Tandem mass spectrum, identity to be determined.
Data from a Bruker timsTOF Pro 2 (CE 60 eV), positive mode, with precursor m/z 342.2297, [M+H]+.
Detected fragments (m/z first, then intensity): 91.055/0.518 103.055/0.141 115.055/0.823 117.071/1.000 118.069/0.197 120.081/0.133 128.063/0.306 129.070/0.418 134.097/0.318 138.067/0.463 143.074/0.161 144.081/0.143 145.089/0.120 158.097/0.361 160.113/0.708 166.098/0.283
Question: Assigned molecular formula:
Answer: C19H27N5O
Question: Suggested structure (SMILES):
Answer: CCn1nc(C)c(NC(=O)NC2CCN(C)C2c2ccccc2)c1C
Question: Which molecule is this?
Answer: 3-(1-ethyl-3,5-dimethyl-1H-pyrazol-4-yl)-1-(1-methyl-2-phenylpyrrolidin-3-yl)urea
